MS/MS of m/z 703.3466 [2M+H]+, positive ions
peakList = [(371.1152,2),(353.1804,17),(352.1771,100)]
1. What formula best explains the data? C19H21N5O2
2. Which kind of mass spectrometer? Bruker timsTOF Pro 2
3. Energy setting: 20 eV
4. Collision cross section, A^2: 258.9
